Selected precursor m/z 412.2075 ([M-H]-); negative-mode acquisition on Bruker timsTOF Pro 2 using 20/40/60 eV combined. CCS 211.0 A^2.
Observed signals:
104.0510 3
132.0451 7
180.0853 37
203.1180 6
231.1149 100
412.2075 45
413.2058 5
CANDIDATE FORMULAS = C23H31N3O2S (+2.6 ppm), C19H31N3O7 (-3.4 ppm), C15H32FN5O5S (+9.6 ppm); 82 CHNOPSFCl formulas within 10 ppm
FORMULA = C23H31N3O2S
SMILES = CCC(C)NC(=O)c1cccc(CNC(=O)c2ccc(CN3CCCCC3)s2)c1
